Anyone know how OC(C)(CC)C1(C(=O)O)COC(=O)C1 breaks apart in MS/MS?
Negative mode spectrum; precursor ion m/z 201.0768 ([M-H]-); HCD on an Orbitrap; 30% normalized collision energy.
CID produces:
59.0134 508 C2H3O2-
60.9927 25
85.0655 33 C5H9O-
99.0812 139 C6H11O-
111.0448 261 C6H7O2-
124.0526 23 C7H8O2-
127.0759 999 C7H11O2-
139.0760 39 C8H11O2-
153.0553 46 C8H9O3-
157.0865 258 C8H13O3-
183.0655 149 C9H11O4-
201.0760 127 C9H13O5-
